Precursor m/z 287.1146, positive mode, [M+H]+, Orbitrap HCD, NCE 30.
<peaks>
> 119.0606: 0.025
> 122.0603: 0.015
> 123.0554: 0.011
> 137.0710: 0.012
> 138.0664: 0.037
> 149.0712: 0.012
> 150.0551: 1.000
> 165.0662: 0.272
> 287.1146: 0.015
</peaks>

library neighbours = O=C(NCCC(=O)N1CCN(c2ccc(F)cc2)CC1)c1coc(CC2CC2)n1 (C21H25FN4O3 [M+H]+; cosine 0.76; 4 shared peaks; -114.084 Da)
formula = C14H14N4O3
